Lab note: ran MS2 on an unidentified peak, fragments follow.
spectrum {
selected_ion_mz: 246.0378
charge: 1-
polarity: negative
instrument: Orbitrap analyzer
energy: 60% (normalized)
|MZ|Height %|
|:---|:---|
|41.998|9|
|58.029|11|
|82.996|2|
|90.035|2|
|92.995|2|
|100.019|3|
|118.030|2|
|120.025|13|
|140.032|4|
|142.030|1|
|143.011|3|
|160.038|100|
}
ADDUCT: [M-H]-
FORMULA: C10H8F3NO3
SMILES: FC(F)(F)c1cc(NC(C)=O)cc(C(=O)O)c1
